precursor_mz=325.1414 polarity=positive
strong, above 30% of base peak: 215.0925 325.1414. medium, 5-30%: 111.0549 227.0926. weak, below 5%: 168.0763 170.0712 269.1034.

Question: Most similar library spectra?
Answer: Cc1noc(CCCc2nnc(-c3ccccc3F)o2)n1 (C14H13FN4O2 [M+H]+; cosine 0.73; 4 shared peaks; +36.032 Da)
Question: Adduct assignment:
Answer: [M+H]+
Question: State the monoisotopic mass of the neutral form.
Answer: 324.1335
Question: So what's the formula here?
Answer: C16H16N6O2
Question: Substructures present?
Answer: benzene ring, imidazole
Question: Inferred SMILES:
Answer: Cc1noc(CCN2CC(O)=C(c3nc4ccccc4[nH]3)C2=N)n1
Question: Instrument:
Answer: Orbitrap ID-X
Question: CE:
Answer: NCE 20%
